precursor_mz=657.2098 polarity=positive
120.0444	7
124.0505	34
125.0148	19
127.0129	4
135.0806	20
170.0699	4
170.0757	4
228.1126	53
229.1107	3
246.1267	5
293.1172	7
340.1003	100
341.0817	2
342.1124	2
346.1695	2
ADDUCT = [2M+Na]+
NEUTRAL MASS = 317.1097
FORMULA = C14H20FNO4S
PRECURSOR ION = C28H40F2N2NaO8S2+
SMILES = CC(C)Oc1ccc(S(=O)(=O)N2CC(F)CC2CO)cc1
INSTRUMENT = Bruker timsTOF Pro 2
COLLISION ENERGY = 60 eV
CCS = 258.3
